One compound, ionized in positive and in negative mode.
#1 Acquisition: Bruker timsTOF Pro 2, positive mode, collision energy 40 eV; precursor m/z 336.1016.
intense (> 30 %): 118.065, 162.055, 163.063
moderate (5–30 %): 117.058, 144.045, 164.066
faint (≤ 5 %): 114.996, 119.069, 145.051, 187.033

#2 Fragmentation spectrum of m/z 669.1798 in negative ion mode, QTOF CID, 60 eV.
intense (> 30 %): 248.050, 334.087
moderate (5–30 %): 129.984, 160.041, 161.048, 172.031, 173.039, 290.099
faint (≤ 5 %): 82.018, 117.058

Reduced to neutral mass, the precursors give 335.0943 from 336.1016 as [M+H]+; 335.0935 from 669.1798 as [2M-H]-.
{"formula": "C15H17N3O4S", "fragments": "from the [2M-H]- precursor, 248.050 C11H10N3O2S-, 173.039 C6H9N2O2S-, 160.041 C9H6NO2-", "smiles": "CC(C)n1cnc(S(=O)(=O)N2CCc3c(C(=O)O)cccc32)c1", "name": "1-{[1-(propan-2-yl)-1H-imidazol-4-yl]sulfonyl}-2,3-dihydro-1H-indole-4-carboxylic acid"}
